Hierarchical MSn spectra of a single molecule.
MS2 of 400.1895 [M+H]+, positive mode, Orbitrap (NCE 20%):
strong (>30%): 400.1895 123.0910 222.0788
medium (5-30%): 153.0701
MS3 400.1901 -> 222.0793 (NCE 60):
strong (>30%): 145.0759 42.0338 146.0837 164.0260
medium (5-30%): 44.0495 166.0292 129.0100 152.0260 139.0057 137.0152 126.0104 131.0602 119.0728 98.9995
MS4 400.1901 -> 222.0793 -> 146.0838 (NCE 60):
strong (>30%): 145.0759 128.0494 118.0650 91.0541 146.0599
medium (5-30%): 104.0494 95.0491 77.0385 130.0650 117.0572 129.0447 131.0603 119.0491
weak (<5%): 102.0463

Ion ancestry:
C21H27ClN5O+ -(C10H14N2O)-> C11H13ClN3+ -(C2H3ClN)-> C9H10N2+
MolecularFormula:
C21H26ClN5O
Predicted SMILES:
Cc1nn(-c2ccc(Cl)cc2)c(NC(=O)C(C)Cc2c(C)nn(C)c2C)c1C
